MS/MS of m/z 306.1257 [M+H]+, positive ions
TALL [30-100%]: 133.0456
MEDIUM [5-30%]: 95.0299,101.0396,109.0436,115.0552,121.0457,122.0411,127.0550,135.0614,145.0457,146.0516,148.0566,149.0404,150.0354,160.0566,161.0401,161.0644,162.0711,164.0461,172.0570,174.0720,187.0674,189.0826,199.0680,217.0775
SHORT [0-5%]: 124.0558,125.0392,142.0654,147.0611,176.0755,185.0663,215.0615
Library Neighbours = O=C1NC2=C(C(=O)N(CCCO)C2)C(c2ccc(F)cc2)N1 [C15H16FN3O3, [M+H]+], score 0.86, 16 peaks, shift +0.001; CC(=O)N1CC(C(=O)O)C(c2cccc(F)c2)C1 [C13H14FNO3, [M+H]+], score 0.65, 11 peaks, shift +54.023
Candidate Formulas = C15H16FN3O3 (+2.8 ppm), C13H18F3N3S (+3.5 ppm), C15H16F5N (-6.1 ppm), C8H19N9S2 (-6.8 ppm), C10H14F3N7O (-9.1 ppm); 42 CHNOPSFCl formulas within 10 ppm
Formula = C15H16FN3O3
Fragments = 161.0644 C10H8FN+; 145.0457 C10H6F+; 133.0456 C9H6F+
Name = 4-(3-fluorophenyl)-6-(3-hydroxypropyl)-1H,2H,3H,4H,5H,6H,7H-pyrrolo[3,4-d]pyrimidine-2,5-dione
Smiles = O=C1NC2=C(C(=O)N(CCCO)C2)C(c2cccc(F)c2)N1
Instrument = Bruker timsTOF Pro 2
Collision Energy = 60 eV
Ccs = 171.7
